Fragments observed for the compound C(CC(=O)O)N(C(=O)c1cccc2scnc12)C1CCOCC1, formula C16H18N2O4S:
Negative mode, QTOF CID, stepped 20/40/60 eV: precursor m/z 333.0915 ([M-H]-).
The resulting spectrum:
106.9964 (48);
134.0068 (62) (C7H4NS-);
261.0708 (100) (C13H13N2O2S-);
333.0926 (26) (C16H17N2O4S-)
